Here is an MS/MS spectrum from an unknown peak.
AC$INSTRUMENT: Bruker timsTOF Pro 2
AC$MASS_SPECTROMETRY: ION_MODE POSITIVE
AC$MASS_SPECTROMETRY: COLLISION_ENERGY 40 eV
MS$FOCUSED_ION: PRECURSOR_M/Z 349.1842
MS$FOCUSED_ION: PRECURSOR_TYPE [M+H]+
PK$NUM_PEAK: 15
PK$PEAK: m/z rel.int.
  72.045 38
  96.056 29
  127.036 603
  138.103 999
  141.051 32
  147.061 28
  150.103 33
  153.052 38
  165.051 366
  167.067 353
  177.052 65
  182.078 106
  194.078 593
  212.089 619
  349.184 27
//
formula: C18H22F2N4O
smiles: OC1CC(c2ccc(F)c(F)c2)N(Cc2nnc3n2CCCCC3)C1
